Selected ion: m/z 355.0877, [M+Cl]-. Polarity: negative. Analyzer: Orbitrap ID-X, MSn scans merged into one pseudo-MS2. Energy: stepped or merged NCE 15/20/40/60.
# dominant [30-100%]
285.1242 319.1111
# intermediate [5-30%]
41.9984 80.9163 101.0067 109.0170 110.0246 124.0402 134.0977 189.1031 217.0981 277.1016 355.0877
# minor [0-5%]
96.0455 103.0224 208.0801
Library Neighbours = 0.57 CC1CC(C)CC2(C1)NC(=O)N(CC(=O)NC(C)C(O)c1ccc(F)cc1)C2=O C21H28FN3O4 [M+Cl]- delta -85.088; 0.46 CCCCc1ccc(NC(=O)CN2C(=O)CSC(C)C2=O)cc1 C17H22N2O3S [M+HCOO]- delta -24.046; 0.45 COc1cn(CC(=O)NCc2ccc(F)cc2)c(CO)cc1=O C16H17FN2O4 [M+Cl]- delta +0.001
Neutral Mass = 320.1195
Formula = C16H20N2O3S
Fragments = 319.1111 C16H19N2O3S-; 285.1242 C16H17N2O3-; 277.1016 C14H17N2O2S-; 217.0981 C12H13N2O2-; 124.0402 C6H6NO2-; 110.0246 C5H4NO2-; 101.0067 C4H5OS-; 41.9984 CNO-
Smiles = Cc1cc(C)c(NC(=O)CN2C(=O)CSC(C)C2=O)c(C)c1
